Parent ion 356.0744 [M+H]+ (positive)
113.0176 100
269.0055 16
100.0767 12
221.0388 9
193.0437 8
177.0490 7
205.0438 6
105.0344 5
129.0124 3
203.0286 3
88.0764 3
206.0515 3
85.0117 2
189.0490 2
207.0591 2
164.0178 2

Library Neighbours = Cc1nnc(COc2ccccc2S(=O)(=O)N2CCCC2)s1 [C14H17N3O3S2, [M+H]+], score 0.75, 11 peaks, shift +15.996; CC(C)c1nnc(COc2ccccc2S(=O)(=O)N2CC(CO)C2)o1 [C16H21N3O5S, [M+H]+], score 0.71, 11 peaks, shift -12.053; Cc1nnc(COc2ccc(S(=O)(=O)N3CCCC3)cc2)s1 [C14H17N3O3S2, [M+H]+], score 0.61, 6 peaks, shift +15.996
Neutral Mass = 355.0660
Formula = C14H17N3O4S2
Groups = alcohol, sulfonamide, benzene ring
Smiles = Cc1nnc(COc2ccccc2S(=O)(=O)N2CC(CO)C2)s1
Instrument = Bruker timsTOF Pro 2
Collision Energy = 40 eV
Ccs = 173.8
